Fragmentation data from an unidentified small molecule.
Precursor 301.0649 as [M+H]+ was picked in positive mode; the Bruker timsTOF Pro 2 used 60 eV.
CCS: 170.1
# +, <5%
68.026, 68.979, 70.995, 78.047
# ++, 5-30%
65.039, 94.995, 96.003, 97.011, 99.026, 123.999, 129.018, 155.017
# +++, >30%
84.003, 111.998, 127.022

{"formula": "C15H12N2O3S", "smiles": "COC(=O)c1ccc(Cn2cnc3ccccc3c2=O)s1"}
